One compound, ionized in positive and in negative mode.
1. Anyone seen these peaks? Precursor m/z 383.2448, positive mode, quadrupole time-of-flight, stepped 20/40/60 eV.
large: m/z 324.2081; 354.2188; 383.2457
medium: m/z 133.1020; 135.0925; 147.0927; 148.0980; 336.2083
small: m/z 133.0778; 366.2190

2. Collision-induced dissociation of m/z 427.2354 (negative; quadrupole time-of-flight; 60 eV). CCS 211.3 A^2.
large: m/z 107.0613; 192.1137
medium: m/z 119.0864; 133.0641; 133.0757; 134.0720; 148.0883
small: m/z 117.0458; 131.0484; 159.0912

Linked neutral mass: 382.2375 from 383.2448 as [M+H]+; 382.2372 from 427.2354 as [M+HCOO]-
1. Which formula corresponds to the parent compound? C22H30N4O2
2. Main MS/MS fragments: from the [M+HCOO]- precursor, 192.1137 C10H14N3O-; 148.0883 C8H10N3-; 134.0720 C7H8N3-; 119.0864 C9H11-; 107.0613 C6H7N2-
3. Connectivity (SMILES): Cc1cccc(C)c1CCNC(=O)Cn1cnc2c1CCNC21CCOCC1
